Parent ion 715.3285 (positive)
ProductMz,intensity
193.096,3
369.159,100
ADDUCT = [2M+Na]+
NEUTRAL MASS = 346.1693
FORMULA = C19H23FN2O3
SMILES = Fc1ccc2oc(C(C)NC(=O)CCCNC(=O)C3CC3)c(C)c2c1
INSTRUMENT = Bruker timsTOF Pro 2
COLLISION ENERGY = 60 eV
CCS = 256.3
